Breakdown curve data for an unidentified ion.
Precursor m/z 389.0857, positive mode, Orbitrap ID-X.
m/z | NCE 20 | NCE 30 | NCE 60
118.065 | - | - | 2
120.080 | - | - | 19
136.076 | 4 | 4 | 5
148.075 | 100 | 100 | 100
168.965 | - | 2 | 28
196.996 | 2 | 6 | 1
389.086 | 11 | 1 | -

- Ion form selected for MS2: [M+H]+
- what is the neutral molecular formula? C19H21BrN2O2
- SMILES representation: [nH]1c2c(cc(CNC(=O)C(C)(C)c3ccccc3Br)c1=O)CCC2
